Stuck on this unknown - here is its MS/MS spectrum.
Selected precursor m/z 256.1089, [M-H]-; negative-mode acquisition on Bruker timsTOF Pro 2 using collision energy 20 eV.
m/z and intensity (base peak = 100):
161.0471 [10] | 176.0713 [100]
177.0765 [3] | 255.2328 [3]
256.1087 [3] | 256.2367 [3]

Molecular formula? C14H15N3O2. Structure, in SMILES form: COC(=O)c1ccc2c(c1)CCN2Cc1cc[nH]n1.
